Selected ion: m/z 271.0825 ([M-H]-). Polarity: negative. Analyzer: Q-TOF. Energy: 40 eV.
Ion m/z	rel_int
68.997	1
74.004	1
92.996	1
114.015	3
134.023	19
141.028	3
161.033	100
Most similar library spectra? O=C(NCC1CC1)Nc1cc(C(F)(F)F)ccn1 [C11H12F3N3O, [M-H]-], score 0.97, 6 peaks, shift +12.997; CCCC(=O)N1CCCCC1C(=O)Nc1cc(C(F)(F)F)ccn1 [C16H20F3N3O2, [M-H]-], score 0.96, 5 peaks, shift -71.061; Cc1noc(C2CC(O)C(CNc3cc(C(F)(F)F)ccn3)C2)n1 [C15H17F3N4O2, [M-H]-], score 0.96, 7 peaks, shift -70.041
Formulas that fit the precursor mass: C8H12F4N4O2 (+0.5 ppm), C8H13ClN8O (-1.1 ppm), C11H11F3N4O (+4.7 ppm), C8H15F3N4OS (-7.7 ppm); 31 CHNOPSFCl formulas within 10 ppm
Q: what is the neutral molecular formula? C11H11F3N4O
Formula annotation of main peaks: 161.033 C6H4F3N2-
Please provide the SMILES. C(C#N)CCNC(=O)Nc1cc(C(F)(F)F)ccn1
